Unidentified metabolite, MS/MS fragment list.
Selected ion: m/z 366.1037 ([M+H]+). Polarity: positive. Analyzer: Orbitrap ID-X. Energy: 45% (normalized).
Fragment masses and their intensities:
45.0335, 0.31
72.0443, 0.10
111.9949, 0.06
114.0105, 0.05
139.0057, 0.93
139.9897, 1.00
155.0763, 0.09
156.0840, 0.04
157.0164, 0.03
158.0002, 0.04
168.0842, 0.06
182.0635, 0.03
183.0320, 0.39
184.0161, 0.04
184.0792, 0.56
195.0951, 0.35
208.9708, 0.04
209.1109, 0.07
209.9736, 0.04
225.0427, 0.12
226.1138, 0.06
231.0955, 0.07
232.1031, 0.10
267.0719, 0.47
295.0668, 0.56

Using [M+H]+, the arithmetic 366.1037 - 1.0073 gives 365.0964 Da for M.
Of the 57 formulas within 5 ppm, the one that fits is C17H20ClN3O2S (-0.1 ppm, RDBE 9).
Taking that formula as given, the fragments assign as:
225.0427 C10H10ClN2O2+, loss of C7H11NS
195.0951 C10H15N2S+, loss of C7H6ClNO2
184.0792 C9H14NOS+, loss of C8H7ClN2O
183.0320 C8H8ClN2O+, loss of C9H13NOS
139.9897 C6H3ClNO+, loss of C11H18N2OS
139.0057 C6H4ClN2+, loss of C11H17NO2S
45.0335 C2H5O+, loss of C15H16ClN3OS
Fragment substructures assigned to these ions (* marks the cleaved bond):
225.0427 *C1CN(C(=O)c2ccncc2Cl)CCO1
139.9897 *C(=O)c1ccncc1Cl
Structure: Clc1cnccc1C(=O)N1CCOC(c2nc(C(C)(C)C)cs2)C1 (C17H20ClN3O2S).
Note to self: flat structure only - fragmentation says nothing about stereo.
